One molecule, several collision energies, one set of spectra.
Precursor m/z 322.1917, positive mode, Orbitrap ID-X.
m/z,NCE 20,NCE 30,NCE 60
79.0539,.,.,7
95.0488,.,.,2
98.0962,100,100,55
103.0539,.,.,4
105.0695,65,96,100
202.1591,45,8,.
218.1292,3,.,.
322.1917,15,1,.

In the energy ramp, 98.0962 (C6H12N+) starts as the base peak and 105.0695 (C8H9+) ends as it.
Identify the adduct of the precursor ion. [M+H]+
Neutral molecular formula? C20H23N3O
Predicted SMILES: CC(c1ccccc1)N1CCC(COc2cc(C#N)ccn2)CC1
